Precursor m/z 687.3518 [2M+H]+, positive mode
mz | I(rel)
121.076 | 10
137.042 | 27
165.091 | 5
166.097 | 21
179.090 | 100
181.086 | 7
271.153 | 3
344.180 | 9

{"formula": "C19H25N3OS", "fragments": "344.180 C19H26N3OS+, 179.090 C11H15S+, 166.097 C8H12N3O+, 137.042 C8H9S+, 121.076 C7H9N2+", "smiles": "CC(C)Sc1ccc(C(C)NC(=O)N(C)Cc2ccncc2)cc1", "instrument": "Bruker timsTOF Pro 2", "collision_energy": "60 eV", "ccs": "254.1"}
